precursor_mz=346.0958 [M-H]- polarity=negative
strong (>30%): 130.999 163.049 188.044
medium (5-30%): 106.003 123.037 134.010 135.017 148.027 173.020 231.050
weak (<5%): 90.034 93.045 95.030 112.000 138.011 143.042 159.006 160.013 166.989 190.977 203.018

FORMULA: C13H16F3N5OS
PRECURSOR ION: C13H15F3N5OS-
FRAGMENTS: 188.044 C7H5F3N3-, 163.049 C6H6F3N2-, 160.013 C5HF3N3-, 135.017 C4H2F3N2-, 123.037 C6H4FN2-
SMILES: C(C)(C)(C)c1nsc(NC(=O)c2cn(CC)nc2C(F)(F)F)n1
INSTRUMENT: Bruker timsTOF Pro 2
COLLISION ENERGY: 60 eV
CCS: 185.0
